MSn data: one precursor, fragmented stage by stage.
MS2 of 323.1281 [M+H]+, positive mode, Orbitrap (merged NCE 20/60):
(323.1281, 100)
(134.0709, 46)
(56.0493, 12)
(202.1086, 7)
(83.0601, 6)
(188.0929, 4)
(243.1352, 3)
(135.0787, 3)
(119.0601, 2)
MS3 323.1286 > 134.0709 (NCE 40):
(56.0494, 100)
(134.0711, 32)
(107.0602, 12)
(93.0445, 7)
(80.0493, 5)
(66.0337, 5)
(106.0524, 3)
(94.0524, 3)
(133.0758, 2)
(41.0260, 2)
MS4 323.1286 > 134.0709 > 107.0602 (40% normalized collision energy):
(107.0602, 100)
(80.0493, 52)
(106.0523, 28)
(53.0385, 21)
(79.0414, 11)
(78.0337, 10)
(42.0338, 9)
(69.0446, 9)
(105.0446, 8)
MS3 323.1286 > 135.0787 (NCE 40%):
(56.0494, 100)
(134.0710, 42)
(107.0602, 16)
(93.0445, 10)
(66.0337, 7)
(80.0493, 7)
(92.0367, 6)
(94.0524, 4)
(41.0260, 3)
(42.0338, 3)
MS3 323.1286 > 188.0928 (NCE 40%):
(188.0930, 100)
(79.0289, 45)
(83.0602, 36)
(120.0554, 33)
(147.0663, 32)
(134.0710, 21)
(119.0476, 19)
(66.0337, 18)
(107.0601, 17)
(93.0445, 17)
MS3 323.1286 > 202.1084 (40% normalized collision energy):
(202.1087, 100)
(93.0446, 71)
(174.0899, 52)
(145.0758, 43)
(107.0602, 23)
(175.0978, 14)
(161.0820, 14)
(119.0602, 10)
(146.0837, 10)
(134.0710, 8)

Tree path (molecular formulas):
C13H19N6O2S+ -(C6H11N3O2S)-> C7H8N3+ -(CHN)-> C6H7N2+
C13H19N6O2S+ -(C6H10N3O2S)-> C7H9N3+
C13H19N6O2S+ -(C4H9NO2S)-> C9H10N5+
C13H19N6O2S+ -(C3H7NO2S)-> C10H12N5+
Q: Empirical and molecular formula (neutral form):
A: C13H18N6O2S
Q: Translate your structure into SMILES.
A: Cc1nccn1-c1ccc(N2CCN(S(C)(=O)=O)CC2)nn1
